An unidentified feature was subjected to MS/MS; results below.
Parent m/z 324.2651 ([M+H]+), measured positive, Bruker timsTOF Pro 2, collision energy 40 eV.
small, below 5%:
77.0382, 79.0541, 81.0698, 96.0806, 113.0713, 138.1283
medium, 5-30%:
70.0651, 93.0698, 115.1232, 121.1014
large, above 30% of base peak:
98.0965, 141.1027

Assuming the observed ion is [M+H]+, M is 324.2651 - 1.0073 = 323.2578 Da.
8 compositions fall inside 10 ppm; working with C18H33N3O2 (+1.7 ppm; RDBE 4).
The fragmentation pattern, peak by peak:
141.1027 C7H13N2O+, loss of C11H21NO
121.1014 C9H13+, loss of C9H21N3O2
115.1232 C6H15N2+, loss of C12H19NO2
98.0965 C6H12N+, loss of C12H22N2O2
96.0806 C6H10N+, loss of C12H24N2O2
93.0698 C7H9+, loss of C11H25N3O2
70.0651 C4H8N+, loss of C14H26N2O2
Give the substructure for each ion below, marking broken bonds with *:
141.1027 *C(=O)NC1CCN(C)CC1
121.1014 *C1CC(*)C12CCCCC2
115.1232 *NC1CCN(C)CC1
98.0965 *C1CCN(C)CC1
Correct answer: CCOC1CC(NC(=O)NC2CCN(C)CC2)C12CCCCC2 with formula C18H33N3O2
